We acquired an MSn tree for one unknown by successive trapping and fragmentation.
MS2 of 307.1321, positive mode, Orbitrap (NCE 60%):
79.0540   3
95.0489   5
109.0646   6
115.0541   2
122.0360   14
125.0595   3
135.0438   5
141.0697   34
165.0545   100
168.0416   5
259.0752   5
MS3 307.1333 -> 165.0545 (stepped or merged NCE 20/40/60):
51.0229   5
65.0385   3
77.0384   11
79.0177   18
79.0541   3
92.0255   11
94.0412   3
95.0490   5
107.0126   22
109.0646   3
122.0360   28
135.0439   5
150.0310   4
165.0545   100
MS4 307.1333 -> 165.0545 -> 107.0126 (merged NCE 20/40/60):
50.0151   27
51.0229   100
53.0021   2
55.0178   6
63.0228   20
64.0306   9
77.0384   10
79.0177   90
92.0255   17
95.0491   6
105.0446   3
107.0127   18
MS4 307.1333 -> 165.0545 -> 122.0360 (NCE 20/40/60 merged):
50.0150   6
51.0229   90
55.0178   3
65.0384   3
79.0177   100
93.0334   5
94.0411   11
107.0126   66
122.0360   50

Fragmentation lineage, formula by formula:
C20H19O3+ -(C11H10)-> C9H9O3+ -(C3H6O)-> C6H3O2+
C20H19O3+ -(C11H10)-> C9H9O3+ -(C2H3O)-> C7H6O2+
{"adduct": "[M+H]+", "formula": "C20H18O3", "smiles": "COc1ccc(C(=O)Cc2ccc3ccccc3c2)c(OC)c1"}
